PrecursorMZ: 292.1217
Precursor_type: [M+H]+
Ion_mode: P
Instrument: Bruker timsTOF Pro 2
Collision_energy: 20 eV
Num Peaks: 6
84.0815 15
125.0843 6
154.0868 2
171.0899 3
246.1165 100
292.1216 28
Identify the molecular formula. C12H21NO5S. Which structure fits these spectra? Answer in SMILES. CC(C)CS(=O)(=O)CC(=O)N1CCC(C)(C(=O)O)C1.
